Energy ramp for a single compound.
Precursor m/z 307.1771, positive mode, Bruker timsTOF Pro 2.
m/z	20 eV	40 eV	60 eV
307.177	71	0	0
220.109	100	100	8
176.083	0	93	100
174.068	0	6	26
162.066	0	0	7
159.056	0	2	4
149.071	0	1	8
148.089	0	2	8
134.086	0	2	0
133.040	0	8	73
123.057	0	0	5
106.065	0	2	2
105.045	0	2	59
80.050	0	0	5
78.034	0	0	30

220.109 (C11H14N3O2+) is most intense at low collision energy but is overtaken by 176.083 (C9H10N3O+) at high collision energy.
1. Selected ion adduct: [M+H]+
2. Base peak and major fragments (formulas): 220.109 C11H14N3O2+, 176.083 C9H10N3O+, 174.068 C9H8N3O+, 133.040 C7H5N2O+, 105.045 C6H5N2+, 78.034 C5H4N+
3. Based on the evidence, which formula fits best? C15H22N4O3
4. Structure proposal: Cc1nc(N2CCOCC2)ccc1NC(=O)N1CCOCC1
